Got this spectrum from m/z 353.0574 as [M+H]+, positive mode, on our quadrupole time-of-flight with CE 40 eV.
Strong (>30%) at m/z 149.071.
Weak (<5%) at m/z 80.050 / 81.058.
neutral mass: 352.0494
formula: C15H14Cl2N4O2
rdbe: 10
groups: amide; benzene ring; pyrazole; aryl chloride
smiles: N(C(=O)c1cc(C2CC2)n(C)n1)c1cc(C(N)=O)c(Cl)cc1Cl
